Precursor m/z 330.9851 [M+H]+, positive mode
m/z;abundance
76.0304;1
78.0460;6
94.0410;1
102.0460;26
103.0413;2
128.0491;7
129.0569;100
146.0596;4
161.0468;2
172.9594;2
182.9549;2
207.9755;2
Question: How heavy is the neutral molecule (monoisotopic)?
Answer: 329.9786
Question: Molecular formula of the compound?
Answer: C10H11BrN4O2S
Question: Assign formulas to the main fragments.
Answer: 78.0460 C6H6+
Question: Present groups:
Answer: sulfonamide, benzene ring, aryl bromide
Question: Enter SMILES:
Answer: CS(=O)(=O)NCc1cn(-c2ccccc2Br)nn1
Question: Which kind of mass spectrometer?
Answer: Orbitrap ID-X
Question: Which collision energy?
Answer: NCE 60%
